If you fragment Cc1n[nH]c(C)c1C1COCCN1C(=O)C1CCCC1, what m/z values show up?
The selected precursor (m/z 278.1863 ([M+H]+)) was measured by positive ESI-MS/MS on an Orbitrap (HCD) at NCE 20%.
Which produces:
69.0695 <0.04>[C5H9+] 86.0596 <0.82>[C4H8NO+] 97.0644 <0.02>[C6H9O+] 97.0756 <0.07>[C5H9N2+] 140.1066 <0.07>[C8H14NO+] 182.1172 <0.07>[C10H16NO2+] 278.1862 <1.00>[C15H24N3O2+]
